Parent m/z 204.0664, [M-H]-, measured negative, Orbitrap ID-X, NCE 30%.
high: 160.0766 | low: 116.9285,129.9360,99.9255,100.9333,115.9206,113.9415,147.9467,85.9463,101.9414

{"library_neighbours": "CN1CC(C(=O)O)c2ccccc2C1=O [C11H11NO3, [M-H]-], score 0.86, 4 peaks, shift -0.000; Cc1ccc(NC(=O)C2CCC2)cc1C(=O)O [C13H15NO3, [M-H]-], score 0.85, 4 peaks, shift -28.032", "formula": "C11H11NO3", "fragments": "160.0766 C10H10NO-", "smiles": "O=C(O)c1ccc(C(=O)NC2CC2)cc1"}
